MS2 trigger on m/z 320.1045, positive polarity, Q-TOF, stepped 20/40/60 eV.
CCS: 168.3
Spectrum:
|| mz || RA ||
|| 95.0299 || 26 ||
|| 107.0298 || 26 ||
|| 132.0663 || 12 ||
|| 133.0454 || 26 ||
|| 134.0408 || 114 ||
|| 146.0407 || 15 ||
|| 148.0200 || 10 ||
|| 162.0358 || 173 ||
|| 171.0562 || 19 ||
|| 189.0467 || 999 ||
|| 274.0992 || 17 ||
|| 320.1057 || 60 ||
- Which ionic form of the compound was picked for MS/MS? [M+H]+
- Calculated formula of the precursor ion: C15H15FN3O4+
- Fragment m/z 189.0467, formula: C10H6FN2O+
- Formula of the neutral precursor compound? C15H14FN3O4
- How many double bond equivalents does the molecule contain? 10
- Functional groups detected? carboxylic acid; amide; benzene ring; morpholine; pyrazole; aryl fluoride
- Translate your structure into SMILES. C(=O)(c1c[nH]nc1-c1ccc(F)cc1)N1CCOC(C(=O)O)C1
- What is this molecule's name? 4-[3-(4-fluorophenyl)-1H-pyrazole-4-carbonyl]morpholine-2-carboxylic acid
